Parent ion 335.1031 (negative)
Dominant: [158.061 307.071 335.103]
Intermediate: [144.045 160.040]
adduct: [M-H]-
neutral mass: 336.1110
candidate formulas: C14H17ClN6O2 (+0.7 ppm), C13H17N6O3P (+1.2 ppm), C11H17F5N2O4 (-1.4 ppm), C19H16N2O4 (-1.9 ppm), C20H17FN2S (+2.2 ppm); 37 CHNOPSFCl formulas within 5 ppm
formula: C19H16N2O4
fragments: 307.071 C17H11N2O4-; 160.040 C9H6NO2-; 158.061 C10H8NO-; 144.045 C9H6NO-
neutral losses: C2H4 (ethylene) to 307.071
name: CeMMEC13
smiles: Cn1c(=O)cc(C(=O)Nc2ccc3c(c2)OCCO3)c2ccccc21
instrument: Orbitrap ID-X
collision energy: NCE 30%
